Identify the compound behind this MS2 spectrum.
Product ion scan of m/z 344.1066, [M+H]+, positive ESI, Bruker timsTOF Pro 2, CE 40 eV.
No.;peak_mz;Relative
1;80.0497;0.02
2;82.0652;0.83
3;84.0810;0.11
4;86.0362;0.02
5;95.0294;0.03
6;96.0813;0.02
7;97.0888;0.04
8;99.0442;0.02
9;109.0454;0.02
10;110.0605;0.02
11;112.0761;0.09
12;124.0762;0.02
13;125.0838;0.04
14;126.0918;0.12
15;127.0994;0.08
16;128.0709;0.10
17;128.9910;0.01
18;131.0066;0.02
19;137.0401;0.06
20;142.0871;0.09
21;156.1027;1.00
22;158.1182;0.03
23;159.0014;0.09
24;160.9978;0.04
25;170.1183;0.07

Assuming [M+H]+, what neutral mass results? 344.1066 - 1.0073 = 343.0993 Da.
Accurate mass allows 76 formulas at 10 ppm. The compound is C16H19ClFNO4 (+1.9 ppm, 7 rings plus double bonds).
Identify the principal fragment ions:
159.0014 C7H5ClFO+, loss of C9H15NO3
156.1027 C8H14NO2+, loss of C8H6ClFO2
128.0709 C6H10NO2+, loss of C10H10ClFO2
126.0918 C7H12NO+, loss of C9H8ClFO3
112.0761 C6H10NO+, loss of C10H10ClFO3
84.0810 C5H10N+, loss of C11H10ClFO4; tetrahydropyridinium (piperidine type)
82.0652 C5H8N+, loss of C11H12ClFO4
Product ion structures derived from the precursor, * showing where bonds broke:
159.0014 *COc1ccc(F)cc1Cl
156.1027 *N1CCC(C(=O)OCC)CC1
128.0709 *OC(=O)C1CCN(*)CC1
126.0918 *CC(=O)N1CCC(*)CC1
Spectrum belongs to ethyl 1-[2-(2-chloro-4-fluorophenoxy)acetyl]piperidine-4-carboxylate (C16H19ClFNO4); structure given as C(=O)(COc1ccc(F)cc1Cl)N1CCC(C(=O)OCC)CC1.
